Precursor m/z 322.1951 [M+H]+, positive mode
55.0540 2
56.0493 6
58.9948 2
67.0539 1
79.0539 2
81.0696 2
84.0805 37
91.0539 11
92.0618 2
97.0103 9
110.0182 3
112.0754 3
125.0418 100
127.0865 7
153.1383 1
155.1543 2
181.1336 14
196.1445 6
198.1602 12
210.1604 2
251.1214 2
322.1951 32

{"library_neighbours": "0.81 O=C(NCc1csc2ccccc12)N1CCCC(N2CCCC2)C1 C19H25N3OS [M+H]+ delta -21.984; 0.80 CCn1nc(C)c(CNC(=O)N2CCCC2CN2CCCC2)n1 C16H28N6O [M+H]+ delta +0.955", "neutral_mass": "321.1875", "formula": "C17H27N3OS", "fragments": "198.1602 C10H20N3O+; 181.1336 C10H17N2O+; 125.0418 C7H9S+; 91.0539 C7H7+; 84.0805 C5H10N+", "smiles": "CCc1ccc(CNC(=O)N2CCCC(N3CCCC3)C2)s1", "instrument": "Orbitrap ID-X", "collision_energy": "stepped or merged NCE 20/30/60"}
